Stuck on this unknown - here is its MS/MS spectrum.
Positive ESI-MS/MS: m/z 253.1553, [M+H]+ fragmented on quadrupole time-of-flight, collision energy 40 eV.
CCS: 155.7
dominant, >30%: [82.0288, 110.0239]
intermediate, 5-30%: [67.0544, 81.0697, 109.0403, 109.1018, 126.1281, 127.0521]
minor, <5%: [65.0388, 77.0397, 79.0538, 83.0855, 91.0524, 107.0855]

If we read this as [M+H]+, the neutral should be 253.1553 - 1.0073 = 252.1480 Da.
The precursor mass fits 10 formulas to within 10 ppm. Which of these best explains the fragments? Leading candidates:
C13H20N2O3 +2.5 ppm, 97%
C11H22F2N2S +3.4 ppm, 31%
C8H21ClN6O +5.9 ppm, 47%
C11H17FN6 -7.3 ppm, 54%
Fragment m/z 110.0239 (C5H4NO2+) is derivable from C13H20N2O3 only; C11H17FN6 lacks the atoms for it.
Record: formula C13H20N2O3; mass accuracy +2.5 ppm; RDBE 5; chosen by fragment support.
So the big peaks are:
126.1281 C8H16N+, loss of C5H5NO3
110.0239 C5H4NO2+, loss of C8H17NO
109.1018 C8H13+, loss of C5H8N2O3
82.0288 C4H4NO+, loss of C9H17NO2
67.0544 C5H7+, loss of C8H14N2O3
The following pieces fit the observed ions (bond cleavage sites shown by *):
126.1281 *CC1CCCCCC1N*
110.0239 *C(=O)Cc1ccon1
109.1018 *CC1CCCCCC1*
82.0288 *Cc1ccon1
Solution: N-[2-(hydroxymethyl)cycloheptyl]-2-(1,2-oxazol-3-yl)acetamide (C13H20N2O3), SMILES C1CCC(CO)C(NC(=O)Cc2ccon2)CC1.
